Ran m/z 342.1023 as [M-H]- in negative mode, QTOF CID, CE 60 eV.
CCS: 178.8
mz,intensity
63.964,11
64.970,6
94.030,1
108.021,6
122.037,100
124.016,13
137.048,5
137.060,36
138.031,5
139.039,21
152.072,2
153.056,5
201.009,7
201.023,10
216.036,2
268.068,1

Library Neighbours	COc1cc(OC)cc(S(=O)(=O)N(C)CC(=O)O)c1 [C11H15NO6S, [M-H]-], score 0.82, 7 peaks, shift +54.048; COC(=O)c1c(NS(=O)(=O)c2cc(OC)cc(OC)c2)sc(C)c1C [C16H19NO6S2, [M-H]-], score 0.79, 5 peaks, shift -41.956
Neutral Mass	343.1090
Candidate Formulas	C15H21NO6S (+1.8 ppm), C12H17N5O7 (-9.4 ppm), C8H22ClN9S2 (-9.4 ppm); 68 CHNOPSFCl formulas within 10 ppm
Formula	C15H21NO6S
Fragments	137.060 C8H9O2-, 122.037 C7H6O2-, 63.964 O2S-
Smiles	COc1cc(OC)cc(S(=O)(=O)N2CCC(C(=O)O)C(C)C2)c1
Name	1-(3,5-dimethoxybenzenesulfonyl)-3-methylpiperidine-4-carboxylic acid
